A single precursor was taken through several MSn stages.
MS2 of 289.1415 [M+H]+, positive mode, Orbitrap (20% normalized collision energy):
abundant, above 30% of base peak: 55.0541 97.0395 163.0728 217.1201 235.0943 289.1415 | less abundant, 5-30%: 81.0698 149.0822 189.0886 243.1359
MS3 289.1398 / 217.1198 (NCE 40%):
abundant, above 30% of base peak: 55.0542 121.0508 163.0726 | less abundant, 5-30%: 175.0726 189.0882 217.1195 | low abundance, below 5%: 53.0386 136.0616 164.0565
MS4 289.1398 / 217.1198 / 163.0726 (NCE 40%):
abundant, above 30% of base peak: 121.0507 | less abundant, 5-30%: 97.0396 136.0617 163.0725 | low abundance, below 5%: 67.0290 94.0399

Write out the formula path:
C13H17N6O2+, minus C3H4O2 gives C10H13N6+, minus C4H6 gives C6H7N6+
Q: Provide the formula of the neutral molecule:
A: C13H16N6O2
Q: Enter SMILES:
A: CC(OCC1CC1)C(=O)Nc1ncnn1-c1ncccn1
